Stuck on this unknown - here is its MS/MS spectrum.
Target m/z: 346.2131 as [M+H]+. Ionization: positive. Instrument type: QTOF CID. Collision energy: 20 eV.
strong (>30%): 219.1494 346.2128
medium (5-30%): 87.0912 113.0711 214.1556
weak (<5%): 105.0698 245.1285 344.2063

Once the [M+H]+ adduct is accounted for, M = 346.2131 - 1.0073 = 345.2058 Da.
Of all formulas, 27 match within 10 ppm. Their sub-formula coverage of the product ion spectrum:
C19H27N3O3 +1.7 ppm, 79%
C13H28N7O2P +4.7 ppm, 79%
C12H24FN9O2 +6.2 ppm, 79%
C15H23N9O +9.5 ppm, 72%
Tied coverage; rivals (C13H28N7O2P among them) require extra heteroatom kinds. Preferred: C19H27N3O3, +1.7 ppm, RDBE 8.
Fragment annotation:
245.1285 C14H17N2O2+, loss of C5H11NO
219.1494 C13H19N2O+, loss of C6H9NO2
214.1556 C10H20N3O2+, loss of C9H8O
113.0711 C5H9N2O+, loss of C14H19NO2
87.0912 C4H11N2+, loss of C15H17NO3
Bond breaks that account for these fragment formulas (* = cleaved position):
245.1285 *C(=O)N1CCN(C(=O)Cc2ccc(C)cc2)CC1
219.1494 *N1CCN(C(=O)Cc2ccc(C)cc2)CC1
214.1556 *N1CCN(C(=O)NCC2CCCO2)CC1
87.0912 *N1CCN(*)CC1
Spectrum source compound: Cc1ccc(CC(=O)N2CCN(C(=O)NCC3CCCO3)CC2)cc1, C19H27N3O3.
